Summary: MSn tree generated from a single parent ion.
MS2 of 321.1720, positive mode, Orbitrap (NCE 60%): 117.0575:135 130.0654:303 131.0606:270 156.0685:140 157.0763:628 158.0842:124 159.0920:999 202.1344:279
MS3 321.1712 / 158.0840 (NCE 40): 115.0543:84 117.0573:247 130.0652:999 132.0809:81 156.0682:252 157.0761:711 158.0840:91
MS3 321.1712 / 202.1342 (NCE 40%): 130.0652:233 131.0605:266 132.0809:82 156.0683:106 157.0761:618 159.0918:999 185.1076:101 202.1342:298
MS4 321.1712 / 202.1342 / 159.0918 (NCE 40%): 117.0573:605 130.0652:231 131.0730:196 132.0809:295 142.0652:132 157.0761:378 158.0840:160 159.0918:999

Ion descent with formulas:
C19H21N4O+, minus C9H11N2O gives C10H10N2+
C19H21N4O+, minus C7H5NO gives C12H16N3+, minus C2H5N gives C10H11N2+
{"adduct": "[M+H]+", "formula": "C19H20N4O", "smiles": "O=C(Nc1ccccc1)N1CCN(c2cccc3[nH]ccc23)CC1", "name": "iGOT1-01"}
